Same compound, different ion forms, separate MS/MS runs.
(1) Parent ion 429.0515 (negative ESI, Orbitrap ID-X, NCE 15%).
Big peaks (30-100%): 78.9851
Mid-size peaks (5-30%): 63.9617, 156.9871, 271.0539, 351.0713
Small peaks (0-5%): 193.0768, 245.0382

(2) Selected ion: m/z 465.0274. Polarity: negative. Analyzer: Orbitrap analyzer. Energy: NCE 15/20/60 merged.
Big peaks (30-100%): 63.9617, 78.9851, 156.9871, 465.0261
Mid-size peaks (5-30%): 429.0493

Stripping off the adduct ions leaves 430.0588 from 429.0515 as [M-H]-, 430.0580 from 465.0274 as [M+Cl]-.
FORMULA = C18H20ClFN2O3S2
SMILES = CS(=O)(=O)N(CC(=O)NCCSCc1cccc(Cl)c1)c1ccc(F)cc1
